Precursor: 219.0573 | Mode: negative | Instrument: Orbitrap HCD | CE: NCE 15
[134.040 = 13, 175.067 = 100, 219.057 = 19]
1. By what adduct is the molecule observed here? [M-H]-
2. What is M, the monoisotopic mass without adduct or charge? 220.0648
3. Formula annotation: C11H9FN2O2
4. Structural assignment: Cc1nn(-c2cccc(F)c2)cc1C(=O)O
